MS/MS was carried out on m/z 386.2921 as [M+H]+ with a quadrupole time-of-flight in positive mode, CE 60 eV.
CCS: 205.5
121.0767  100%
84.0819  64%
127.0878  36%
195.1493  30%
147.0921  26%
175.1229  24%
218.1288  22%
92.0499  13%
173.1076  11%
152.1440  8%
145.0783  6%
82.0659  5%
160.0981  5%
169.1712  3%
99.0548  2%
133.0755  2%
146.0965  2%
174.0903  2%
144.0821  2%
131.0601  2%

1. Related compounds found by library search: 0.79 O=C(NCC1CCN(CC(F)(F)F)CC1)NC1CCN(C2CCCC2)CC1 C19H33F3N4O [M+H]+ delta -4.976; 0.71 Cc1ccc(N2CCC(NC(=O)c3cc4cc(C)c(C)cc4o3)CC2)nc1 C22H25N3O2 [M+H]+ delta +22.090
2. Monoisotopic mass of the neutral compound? 385.2842
3. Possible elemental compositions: C22H35N5O (+1.7 ppm), C16H37F2N5O3 (-4.2 ppm), C17H35F4N5 (+5.1 ppm), C21H39NO5 (+5.2 ppm), C19H39N5OS (-7.0 ppm); 12 CHNOPSFCl formulas within 10 ppm
4. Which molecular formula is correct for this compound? C22H35N5O
5. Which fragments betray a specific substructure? 84.0819 = tetrahydropyridinium (piperidine type)
6. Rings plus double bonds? 8
7. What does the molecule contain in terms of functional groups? tertiary amine; urea; pyridine; piperidine
8. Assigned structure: Cc1ccc(N2CCC(NC(=O)NC3CCN(C4CCCC4)CC3)CC2)nc1
